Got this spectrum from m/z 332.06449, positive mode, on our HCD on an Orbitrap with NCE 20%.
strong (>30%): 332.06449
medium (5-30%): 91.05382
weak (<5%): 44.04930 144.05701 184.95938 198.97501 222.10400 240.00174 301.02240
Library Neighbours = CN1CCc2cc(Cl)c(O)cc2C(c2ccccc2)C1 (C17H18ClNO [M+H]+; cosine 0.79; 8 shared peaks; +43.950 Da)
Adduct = [M+H]+
Neutral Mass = 331.0572
Formula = C17H18BrNO
Class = Benzazepines
Smiles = CN1CCc2cc(Br)c(O)cc2C(c2ccccc2)C1
